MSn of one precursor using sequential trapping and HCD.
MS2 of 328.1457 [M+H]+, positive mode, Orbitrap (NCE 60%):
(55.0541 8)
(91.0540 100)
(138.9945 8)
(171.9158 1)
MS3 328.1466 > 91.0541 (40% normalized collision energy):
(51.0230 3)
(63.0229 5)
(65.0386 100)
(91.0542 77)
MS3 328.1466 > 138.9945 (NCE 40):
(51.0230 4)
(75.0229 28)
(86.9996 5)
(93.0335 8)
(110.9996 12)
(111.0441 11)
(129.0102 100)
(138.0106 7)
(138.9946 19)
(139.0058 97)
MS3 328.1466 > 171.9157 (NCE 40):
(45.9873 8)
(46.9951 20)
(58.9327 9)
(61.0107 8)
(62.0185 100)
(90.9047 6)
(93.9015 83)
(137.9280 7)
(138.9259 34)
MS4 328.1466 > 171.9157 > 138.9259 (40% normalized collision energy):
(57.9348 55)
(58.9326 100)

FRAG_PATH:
C20H23ClNO+ -(C13H16ClNO)-> C7H7+
C20H23ClNO+ -(C13H19N)-> C7H4ClO+
Q: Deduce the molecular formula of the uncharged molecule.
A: C20H22ClNO
Q: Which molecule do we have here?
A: FPS-ZM1
Q: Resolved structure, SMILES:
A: c1ccccc1CN(C(=O)c1ccc(Cl)cc1)C1CCCCC1
